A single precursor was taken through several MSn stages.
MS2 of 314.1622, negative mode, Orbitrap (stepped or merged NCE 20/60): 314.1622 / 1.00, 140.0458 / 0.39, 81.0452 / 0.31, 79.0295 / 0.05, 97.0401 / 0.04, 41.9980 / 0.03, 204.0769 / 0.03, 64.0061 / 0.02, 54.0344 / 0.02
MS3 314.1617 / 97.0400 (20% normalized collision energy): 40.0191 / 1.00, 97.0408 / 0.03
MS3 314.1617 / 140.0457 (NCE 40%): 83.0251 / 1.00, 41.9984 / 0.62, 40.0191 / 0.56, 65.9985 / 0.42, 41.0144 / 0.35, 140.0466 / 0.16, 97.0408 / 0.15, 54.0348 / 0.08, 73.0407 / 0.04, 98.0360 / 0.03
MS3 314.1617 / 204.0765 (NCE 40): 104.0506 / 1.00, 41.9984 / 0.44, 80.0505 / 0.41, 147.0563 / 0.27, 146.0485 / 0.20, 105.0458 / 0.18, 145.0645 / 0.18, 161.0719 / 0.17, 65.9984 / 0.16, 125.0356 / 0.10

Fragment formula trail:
C16H20N5O2-, minus C12H15N3O gives C4H5N2O-
C16H20N5O2-, minus C11H14N2 gives C5H6N3O2-
C16H20N5O2-, minus C6H10N2 gives C10H10N3O2-
1. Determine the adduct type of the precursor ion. [M-H]-
2. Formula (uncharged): C16H21N5O2
3. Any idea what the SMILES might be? Cc1cnn(C2CC3CCC(C2)N3c2cc(=O)n(C)c(=O)[nH]2)c1
